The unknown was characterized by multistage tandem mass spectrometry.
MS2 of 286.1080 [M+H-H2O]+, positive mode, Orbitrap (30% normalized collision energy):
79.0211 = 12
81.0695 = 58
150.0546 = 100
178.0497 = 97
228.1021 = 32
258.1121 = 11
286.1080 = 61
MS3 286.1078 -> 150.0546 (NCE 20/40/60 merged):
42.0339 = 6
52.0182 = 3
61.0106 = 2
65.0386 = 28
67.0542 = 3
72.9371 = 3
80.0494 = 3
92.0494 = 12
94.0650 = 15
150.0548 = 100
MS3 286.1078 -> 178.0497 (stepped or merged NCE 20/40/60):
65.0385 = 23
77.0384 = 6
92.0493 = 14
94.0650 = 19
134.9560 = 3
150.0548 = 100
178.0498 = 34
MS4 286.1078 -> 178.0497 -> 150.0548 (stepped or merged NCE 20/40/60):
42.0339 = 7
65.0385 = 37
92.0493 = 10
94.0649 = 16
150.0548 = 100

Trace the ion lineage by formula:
C16H16NO4+ -(C8H8O2)-> C8H8NO2+
C16H16NO4+ -(C7H8O)-> C9H8NO3+ -(CO)-> C8H8NO2+
Anyone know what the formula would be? C16H17NO5. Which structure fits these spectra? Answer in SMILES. Cc1cc2c(cc1NC(=O)C1CC=CCC1C(=O)O)OCO2.
